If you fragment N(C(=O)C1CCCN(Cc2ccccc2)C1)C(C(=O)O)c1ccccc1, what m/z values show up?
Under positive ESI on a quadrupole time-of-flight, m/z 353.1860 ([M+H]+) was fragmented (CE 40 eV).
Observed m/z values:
S, > 30 % | 91.0549 / 174.1284 / 202.1232
M, 5–30 % | 134.0969
W, ≤ 5 % | 84.0814 / 135.0449 / 353.1867
Ion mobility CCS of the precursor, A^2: 188.2
